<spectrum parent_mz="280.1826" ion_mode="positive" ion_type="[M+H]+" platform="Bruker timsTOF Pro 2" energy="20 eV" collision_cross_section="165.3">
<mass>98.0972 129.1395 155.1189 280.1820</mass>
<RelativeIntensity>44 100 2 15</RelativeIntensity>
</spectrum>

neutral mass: 279.1747
candidate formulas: C17H26ClN (-0.2 ppm), C12H23F2N3O2 (-1.8 ppm), C15H22FN3O (+2.3 ppm); 10 CHNOPSFCl formulas within 10 ppm
formula: C15H22FN3O
fragments: 129.1395 C7H17N2+, 98.0972 C6H12N+
smiles: CN1CCC(N(C)C(=O)NCc2ccccc2F)CC1
